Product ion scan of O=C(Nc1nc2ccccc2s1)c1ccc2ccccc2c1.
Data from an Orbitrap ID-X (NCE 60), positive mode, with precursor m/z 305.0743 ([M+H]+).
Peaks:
(103.0538 0.03)|(117.0694 0.03)|(127.0539 0.07) = C10H7+|(145.0643 0.78)|(155.0486 1.00) = C11H7O+|(155.0601 0.78)
